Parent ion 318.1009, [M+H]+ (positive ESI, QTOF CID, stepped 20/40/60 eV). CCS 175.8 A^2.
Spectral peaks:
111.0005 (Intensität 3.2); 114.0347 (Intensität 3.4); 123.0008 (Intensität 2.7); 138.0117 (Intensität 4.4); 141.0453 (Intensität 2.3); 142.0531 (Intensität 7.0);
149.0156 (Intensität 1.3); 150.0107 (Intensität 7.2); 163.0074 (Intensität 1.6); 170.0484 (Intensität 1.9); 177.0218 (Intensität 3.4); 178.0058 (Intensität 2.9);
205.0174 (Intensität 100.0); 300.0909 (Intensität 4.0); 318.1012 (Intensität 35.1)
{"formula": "C16H16ClN3O2", "smiles": "O=C(c1cnn(-c2ccccc2Cl)c1)N1CC2CC2(CO)C1"}
